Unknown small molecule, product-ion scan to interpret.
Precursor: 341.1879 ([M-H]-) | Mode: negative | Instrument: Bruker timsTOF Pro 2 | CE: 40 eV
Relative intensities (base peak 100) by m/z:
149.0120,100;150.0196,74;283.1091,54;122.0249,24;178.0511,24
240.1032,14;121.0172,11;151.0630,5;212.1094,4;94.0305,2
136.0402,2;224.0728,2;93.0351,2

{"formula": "C20H26N2O3", "smiles": "CCOc1ccc(NC(=O)CNc2cc(C)ccc2C)cc1OCC"}
